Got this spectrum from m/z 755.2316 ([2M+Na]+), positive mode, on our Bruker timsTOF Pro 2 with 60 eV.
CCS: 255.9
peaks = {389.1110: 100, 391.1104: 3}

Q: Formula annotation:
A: C18H20F2N2O2S
Q: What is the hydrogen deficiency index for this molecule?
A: 9
